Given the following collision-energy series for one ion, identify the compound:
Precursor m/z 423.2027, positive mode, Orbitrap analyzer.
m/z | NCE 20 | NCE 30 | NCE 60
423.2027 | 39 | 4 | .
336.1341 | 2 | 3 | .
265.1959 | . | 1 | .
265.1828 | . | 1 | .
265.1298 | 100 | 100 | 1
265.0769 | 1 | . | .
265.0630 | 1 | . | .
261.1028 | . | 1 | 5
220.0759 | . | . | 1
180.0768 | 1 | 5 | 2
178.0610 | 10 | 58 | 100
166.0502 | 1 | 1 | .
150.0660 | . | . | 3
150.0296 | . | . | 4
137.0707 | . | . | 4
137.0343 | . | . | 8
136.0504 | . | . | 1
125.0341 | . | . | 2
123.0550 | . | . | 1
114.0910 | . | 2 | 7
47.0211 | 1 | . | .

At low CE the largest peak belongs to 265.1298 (C12H17N4O3+); by high CE, 178.0610 (C8H8N3O2+) is largest.
Precursor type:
[M+H]+
Assigned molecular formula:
C23H26N4O4
Proposed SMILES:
COc1ccc2ccccc2c1C1NC(=O)NC2=C1C(=O)N(CCN1CCOCC1)C2
